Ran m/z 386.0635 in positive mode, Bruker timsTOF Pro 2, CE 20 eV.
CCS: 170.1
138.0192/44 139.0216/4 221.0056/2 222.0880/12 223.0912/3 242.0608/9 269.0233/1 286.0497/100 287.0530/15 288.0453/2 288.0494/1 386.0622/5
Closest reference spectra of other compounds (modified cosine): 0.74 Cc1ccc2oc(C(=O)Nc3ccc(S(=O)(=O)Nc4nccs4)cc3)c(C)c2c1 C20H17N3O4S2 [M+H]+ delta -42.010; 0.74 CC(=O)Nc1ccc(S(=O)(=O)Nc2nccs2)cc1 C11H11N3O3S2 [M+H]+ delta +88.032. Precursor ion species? [M+H]+. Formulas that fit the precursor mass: C12H14F3N3O6S (+1.8 ppm), C11H18ClFN5O3PS (+5.6 ppm), C13H19ClF2N3O2PS (-7.8 ppm); 179 CHNOPSFCl formulas within 10 ppm. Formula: C12H14F3N3O6S. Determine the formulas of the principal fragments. 286.0497 C10H12N3O5S+. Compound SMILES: NC(=O)c1ccc(S(=O)(=O)N2CCN(C(=O)OCC(F)(F)F)CC2)o1.
